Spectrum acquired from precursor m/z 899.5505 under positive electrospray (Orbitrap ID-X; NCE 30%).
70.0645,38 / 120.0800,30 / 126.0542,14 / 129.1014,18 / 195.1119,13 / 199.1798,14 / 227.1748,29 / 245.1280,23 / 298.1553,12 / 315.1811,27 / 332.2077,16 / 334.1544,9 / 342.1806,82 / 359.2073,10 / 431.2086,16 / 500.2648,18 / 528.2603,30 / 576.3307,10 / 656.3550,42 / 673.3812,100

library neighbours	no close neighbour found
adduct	[M+H]+
formula	C48H70N10O7
precursor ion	C48H71N10O7+
diagnostic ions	70.0645 = pyrrolinium (proline/pyrrolidine immonium)
smiles	CCC(C)C(NC(=O)C(N)CC(C)C)C(=O)N1CCCC1C(=O)N1CCCC1C(=O)NC(Cc1ccccc1)C(=O)NC(Cc1c[nH]c2ccccc12)C(=O)NC(CCCCN)C(N)=O
